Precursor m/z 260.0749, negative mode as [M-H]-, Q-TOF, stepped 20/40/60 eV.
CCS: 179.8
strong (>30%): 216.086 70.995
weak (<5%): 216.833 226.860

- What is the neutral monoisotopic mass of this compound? 261.0823
- Top-ranked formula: C14H15NO2S
- Major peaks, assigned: 216.086 C13H14NS-
- Which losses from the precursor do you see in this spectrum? CO2 (carbon dioxide) to 216.086
- Which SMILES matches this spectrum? c1ccccc1C(C)(C)c1nc(C)c(C(=O)O)s1
